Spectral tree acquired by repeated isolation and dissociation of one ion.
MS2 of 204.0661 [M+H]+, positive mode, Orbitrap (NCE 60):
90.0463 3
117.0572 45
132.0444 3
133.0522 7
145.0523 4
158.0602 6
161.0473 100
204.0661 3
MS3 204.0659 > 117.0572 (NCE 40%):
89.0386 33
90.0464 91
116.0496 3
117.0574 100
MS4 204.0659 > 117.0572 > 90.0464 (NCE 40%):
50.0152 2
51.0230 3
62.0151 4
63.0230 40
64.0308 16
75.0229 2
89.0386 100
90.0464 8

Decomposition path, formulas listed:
C11H10NO3+ -(C3H3O3)-> C8H7N+ -(CHN)-> C7H6+
1. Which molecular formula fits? C11H9NO3
2. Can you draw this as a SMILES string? COc1ccc2nccc(C(=O)O)c2c1
3. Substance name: Quininic acid
